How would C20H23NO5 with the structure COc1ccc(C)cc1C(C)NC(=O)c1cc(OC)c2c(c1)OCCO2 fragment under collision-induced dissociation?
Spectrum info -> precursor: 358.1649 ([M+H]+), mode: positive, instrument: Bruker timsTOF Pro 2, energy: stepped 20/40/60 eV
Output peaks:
**above 30% of base peak** 149.0967
**5-30%** 91.0545 117.0703 119.0860 134.0732 167.0709 193.0500 210.0765
**below 5%** 77.0390 93.0703 103.0547 104.0621 115.0546
CCS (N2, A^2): 191.3
